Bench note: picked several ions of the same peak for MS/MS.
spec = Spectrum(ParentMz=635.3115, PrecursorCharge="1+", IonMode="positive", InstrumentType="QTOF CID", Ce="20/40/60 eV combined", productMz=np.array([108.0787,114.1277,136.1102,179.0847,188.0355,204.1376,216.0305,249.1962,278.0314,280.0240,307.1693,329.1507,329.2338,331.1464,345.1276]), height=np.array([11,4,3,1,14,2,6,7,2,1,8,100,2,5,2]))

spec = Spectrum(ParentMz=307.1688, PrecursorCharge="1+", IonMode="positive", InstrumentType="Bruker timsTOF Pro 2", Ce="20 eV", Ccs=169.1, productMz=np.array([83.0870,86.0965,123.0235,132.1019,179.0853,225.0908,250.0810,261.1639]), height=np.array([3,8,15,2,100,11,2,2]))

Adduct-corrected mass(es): 306.1611 from 635.3115 as [2M+Na]+; 306.1615 from 307.1688 as [M+H]+.
1. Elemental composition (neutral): C13H26N2O4S
2. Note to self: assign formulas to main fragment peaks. from the [2M+Na]+ precursor, 329.1507 C13H26N2NaO4S+; 216.0305 C6H11NNaO4S+; 188.0355 C5H11NNaO3S+; 114.1277 C7H16N+; 108.0787 C5H11NNa+
3. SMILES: CCC(C)C(NS(=O)(=O)N(C)C1CCCCC1)C(=O)O
